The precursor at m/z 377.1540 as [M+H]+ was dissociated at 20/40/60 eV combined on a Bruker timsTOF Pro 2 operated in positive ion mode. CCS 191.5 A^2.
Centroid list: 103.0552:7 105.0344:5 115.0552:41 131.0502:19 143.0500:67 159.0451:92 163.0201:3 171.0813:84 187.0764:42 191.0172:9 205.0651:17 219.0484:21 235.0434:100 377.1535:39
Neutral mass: 376.1457
Elemental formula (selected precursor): C19H25N2O4S+
Elemental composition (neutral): C19H24N2O4S
Compound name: 4-ethoxy-N-[2-oxo-1-(propan-2-yl)pyrrolidin-3-yl]naphthalene-1-sulfonamide
Suggested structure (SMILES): CCOc1ccc(S(=O)(=O)NC2CCN(C(C)C)C2=O)c2ccccc12
